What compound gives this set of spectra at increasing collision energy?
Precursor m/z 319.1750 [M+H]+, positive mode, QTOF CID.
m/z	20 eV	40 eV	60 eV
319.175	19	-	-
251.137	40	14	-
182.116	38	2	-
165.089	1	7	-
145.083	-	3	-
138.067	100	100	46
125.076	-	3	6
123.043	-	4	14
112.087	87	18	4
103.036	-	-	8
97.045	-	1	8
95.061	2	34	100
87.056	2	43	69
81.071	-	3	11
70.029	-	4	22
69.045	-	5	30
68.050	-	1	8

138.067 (C6H8N3O+) is most intense at low collision energy but is overtaken by 95.061 (C5H7N2+) at high collision energy.
- Label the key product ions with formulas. 251.137 C11H18F3N2O+, 182.116 C8H15F3N+, 138.067 C6H8N3O+, 123.043 C5H6F3+, 112.087 C5H10N3+, 95.061 C5H7N2+, 87.056 C3H7N2O+, 81.071 C6H9+
- What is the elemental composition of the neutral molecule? C14H21F3N4O
- SMILES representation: O=C(NCCn1cccn1)NC1CCCCC1CC(F)(F)F
